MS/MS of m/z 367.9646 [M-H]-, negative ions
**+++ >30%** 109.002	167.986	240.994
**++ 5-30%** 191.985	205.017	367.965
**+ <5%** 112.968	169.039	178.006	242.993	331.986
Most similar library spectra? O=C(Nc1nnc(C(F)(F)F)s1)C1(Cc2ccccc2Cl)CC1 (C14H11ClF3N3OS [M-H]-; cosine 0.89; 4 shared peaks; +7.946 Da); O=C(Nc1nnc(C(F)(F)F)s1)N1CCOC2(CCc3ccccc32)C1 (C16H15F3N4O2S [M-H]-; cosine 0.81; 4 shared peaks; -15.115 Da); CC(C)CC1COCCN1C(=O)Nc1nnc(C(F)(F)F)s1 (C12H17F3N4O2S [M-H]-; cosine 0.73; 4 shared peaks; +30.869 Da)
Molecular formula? C12H8Cl2F3N3OS
Key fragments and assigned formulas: 191.985 C5HF3N3S-, 178.006 C9H5ClNO-, 167.986 C3HF3N3S-
Structure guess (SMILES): O=C(CCc1cccc(Cl)c1Cl)Nc1nnc(C(F)(F)F)s1
Which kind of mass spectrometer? Bruker timsTOF Pro 2
Energy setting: 40 eV
Collision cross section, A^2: 174.1
